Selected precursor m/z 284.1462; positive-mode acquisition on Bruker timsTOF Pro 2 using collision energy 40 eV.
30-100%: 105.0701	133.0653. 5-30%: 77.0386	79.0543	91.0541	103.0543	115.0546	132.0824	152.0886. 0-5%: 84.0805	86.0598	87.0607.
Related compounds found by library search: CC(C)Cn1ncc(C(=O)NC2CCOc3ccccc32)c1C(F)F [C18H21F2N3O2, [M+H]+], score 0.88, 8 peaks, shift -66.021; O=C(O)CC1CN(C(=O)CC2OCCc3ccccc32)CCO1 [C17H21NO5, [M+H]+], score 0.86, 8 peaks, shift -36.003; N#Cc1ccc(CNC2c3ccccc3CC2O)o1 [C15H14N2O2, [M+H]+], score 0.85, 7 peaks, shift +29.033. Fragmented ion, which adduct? [M+H]+. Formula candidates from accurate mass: C15H19F2NO2 (+1.9 ppm), C10H20ClF2N5 (+4.9 ppm), C8H22N5O4P (-7.1 ppm), C21H17N (+10.0 ppm); 17 CHNOPSFCl formulas within 10 ppm. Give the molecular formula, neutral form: C15H19F2NO2. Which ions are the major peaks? 133.0653 C9H9O+; 132.0824 C6H11FNO+; 115.0546 C9H7+; 105.0701 C8H9+; 79.0543 C6H7+. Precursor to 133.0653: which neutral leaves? C6H11F2NO. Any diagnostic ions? 91.0541 = benzyl/tropylium, 77.0386 = phenyl. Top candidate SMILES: CC(C)(CC(F)F)C(=O)NC1c2ccccc2CC1O.
